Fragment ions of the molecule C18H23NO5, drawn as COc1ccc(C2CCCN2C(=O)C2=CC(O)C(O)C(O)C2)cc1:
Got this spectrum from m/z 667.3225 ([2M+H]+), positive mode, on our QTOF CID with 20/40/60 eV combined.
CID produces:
(83.0490 4.3) (111.0446 4.4) (139.0395 5.9) (157.0500 13.3) (161.0966 7.2) (226.1082 25.0) (334.1662 100.0)
CCS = 247.9
